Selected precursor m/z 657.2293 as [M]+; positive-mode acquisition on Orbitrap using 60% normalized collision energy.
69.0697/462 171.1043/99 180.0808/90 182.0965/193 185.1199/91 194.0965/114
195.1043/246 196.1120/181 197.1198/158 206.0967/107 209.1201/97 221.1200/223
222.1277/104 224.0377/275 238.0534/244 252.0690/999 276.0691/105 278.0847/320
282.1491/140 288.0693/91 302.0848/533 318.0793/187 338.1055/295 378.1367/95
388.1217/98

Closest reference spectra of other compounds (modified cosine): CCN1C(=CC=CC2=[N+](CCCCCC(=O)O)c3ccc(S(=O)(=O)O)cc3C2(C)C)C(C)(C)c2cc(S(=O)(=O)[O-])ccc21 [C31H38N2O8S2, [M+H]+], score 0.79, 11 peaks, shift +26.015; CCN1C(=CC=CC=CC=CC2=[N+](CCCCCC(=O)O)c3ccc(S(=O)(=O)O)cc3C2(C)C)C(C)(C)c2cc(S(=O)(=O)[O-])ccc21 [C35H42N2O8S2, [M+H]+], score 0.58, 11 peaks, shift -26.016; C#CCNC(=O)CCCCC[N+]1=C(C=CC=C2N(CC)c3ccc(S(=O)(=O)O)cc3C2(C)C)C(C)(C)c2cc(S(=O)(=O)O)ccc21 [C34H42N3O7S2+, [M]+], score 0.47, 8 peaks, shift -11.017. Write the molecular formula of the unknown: C33H41N2O8S2+. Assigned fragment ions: 338.1055 C16H20NO5S+, 302.0848 C16H16NO3S+, 278.0847 C14H16NO3S+, 252.0690 C12H14NO3S+, 238.0534 C11H12NO3S+, 224.0377 C10H10NO3S+, 182.0965 C13H12N+, 69.0697 C5H9+. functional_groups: carboxylic acid; aniline nitrogen; sulfonic acid; benzene ring. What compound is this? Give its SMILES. OS(=O)(=O)c1ccc2c(c1)C(C)(C)C(=CC=CC=CC1=[N+](CCCCCC(=O)O)c3ccc(S(=O)(=O)O)cc3C1(C)C)N2CC.
